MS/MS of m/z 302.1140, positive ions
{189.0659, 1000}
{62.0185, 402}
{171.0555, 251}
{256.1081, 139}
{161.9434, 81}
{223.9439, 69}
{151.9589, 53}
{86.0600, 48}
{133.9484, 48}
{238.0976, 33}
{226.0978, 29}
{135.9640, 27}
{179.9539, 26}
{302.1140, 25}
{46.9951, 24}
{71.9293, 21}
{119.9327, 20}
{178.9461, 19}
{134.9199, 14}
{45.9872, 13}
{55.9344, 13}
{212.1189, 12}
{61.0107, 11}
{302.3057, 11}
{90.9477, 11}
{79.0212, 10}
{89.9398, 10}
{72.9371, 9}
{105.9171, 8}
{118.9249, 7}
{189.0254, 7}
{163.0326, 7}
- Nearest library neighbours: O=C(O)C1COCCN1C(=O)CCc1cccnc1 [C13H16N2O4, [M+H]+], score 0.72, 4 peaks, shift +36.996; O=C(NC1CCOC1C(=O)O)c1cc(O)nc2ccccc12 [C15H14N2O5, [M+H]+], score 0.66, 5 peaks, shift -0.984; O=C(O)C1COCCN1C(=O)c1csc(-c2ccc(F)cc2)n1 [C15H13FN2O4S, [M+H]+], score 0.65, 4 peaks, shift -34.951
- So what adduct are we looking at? [M+H]+
- Empirical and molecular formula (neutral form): C15H15N3O4
- Losses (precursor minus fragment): CH2O2 (formic acid (or H2O + CO)) to 256.1081
- double_bond_equivalents: 10
- What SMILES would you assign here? O=C(NC1(C(=O)O)CCOC1)c1ccn(-c2ccccc2)n1
- Which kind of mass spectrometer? Orbitrap ID-X
- Energy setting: NCE 30
